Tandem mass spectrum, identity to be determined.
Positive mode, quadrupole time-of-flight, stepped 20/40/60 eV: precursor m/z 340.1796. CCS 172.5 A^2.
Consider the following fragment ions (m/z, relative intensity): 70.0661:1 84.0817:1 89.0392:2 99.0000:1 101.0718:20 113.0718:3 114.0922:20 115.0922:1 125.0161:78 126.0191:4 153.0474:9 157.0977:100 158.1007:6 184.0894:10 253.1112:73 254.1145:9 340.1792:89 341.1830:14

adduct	[M+H]+
neutral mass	339.1714
neutral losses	C4H9NO (morpholine) to 253.1112
formula	C17H26ClN3O2
groups	tertiary amine, urea, benzene ring, morpholine, aryl chloride
smiles	CC(Cc1ccc(Cl)cc1)N(C)C(=O)NCCN1CCOCC1
